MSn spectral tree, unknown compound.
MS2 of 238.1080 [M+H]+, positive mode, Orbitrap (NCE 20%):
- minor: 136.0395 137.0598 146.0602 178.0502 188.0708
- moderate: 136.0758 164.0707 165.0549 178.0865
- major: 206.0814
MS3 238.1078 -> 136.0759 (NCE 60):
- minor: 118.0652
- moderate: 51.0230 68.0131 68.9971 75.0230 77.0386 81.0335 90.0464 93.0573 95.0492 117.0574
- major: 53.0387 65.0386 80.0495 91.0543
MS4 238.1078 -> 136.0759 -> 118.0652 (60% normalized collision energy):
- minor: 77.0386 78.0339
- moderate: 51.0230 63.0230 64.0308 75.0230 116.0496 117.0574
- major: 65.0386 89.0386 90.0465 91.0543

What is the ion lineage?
C12H16NO4+ -(C4H6O3)-> C8H10NO+ -(H2O)-> C8H8N+
Anyone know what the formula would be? C12H15NO4. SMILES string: CCOc1cc(NC(C)=O)ccc1C(=O)OC. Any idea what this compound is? Ethopabate.
